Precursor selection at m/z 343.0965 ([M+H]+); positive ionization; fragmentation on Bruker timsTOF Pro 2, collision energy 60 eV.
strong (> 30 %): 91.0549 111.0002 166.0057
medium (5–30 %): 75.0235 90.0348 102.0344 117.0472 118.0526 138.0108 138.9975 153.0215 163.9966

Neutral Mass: 342.0884
Formula: C17H15ClN4O2
Fragments: 166.0057 C8H5ClNO+, 111.0002 C6H4Cl+, 91.0549 C7H7+
Groups: amide, aniline nitrogen, benzene ring, aryl chloride
Smiles: c1ccccc1Cc1nnc(CNc2ccc(Cl)cc2C(N)=O)o1
